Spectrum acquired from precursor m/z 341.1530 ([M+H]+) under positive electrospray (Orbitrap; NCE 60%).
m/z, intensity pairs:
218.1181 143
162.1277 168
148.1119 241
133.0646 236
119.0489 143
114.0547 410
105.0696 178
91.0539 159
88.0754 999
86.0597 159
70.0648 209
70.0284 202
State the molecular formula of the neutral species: C16H24N2O4S. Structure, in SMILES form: CCCNS(=O)(=O)c1ccc(CCC(=O)N2CCOCC2)cc1.
